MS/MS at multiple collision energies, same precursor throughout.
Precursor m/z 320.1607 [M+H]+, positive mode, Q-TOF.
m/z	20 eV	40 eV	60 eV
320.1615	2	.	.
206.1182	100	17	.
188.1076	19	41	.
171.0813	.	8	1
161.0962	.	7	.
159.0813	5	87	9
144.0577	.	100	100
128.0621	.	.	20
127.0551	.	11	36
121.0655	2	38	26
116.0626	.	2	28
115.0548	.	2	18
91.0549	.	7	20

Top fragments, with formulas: 206.1182 C12H16NO2+, 188.1076 C12H14NO+, 159.0813 C11H11O+, 128.0621 C10H8+, 127.0551 C10H7+, 121.0655 C8H9O+, 116.0626 C9H8+, 115.0548 C9H7+. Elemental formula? C16H21N3O4. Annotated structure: COCc1noc(CN2CC(O)CC2c2cccc(OC)c2)n1.
